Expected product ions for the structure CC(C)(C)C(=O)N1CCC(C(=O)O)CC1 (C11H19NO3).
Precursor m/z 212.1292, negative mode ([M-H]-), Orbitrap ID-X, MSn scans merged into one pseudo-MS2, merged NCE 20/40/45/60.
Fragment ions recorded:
dominant (over 30%)	212.128 [C11H18NO3-]
intermediate (5 to 30%)	41.998 [CNO-]; 100.077 [C5H10NO-]; 168.139 [C10H18NO-]
